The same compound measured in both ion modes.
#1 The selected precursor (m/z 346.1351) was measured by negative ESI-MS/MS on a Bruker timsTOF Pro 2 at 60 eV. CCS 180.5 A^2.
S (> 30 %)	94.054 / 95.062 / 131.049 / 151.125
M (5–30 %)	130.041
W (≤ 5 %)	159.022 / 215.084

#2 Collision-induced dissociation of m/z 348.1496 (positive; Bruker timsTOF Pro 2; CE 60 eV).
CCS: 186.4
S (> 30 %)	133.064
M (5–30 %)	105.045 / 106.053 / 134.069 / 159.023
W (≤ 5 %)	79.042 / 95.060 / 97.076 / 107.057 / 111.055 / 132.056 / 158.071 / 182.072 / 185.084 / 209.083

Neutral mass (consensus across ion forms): 347.1424 from 346.1351 as [M-H]-; 347.1423 from 348.1496 as [M+H]+
Q: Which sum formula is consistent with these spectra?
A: C16H21N5O2S
Q: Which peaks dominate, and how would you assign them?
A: from the [M+H]+ precursor, 159.023 C5H7N2O2S+, 132.056 C7H6N3+
Q: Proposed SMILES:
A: Cc1nn(C(C)(C)C)c(C)c1S(=O)(=O)Nc1cccc2[nH]cnc12
